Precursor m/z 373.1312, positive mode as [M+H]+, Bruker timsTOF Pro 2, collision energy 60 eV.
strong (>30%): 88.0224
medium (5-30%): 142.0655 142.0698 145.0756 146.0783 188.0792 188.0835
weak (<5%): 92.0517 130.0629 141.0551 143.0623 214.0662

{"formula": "C18H20N4O3S", "fragments": "145.0756 C9H9N2+; 142.0698 C7H12NS+; 88.0224 C3H6NS+", "groups": "amide, thioether, benzene ring, pyrimidine", "smiles": "CCCC(=O)N1CSCC1C(=O)Nc1ccc(Oc2ncccn2)cc1", "name": "3-butanoyl-N-[4-(pyrimidin-2-yloxy)phenyl]-1,3-thiazolidine-4-carboxamide"}
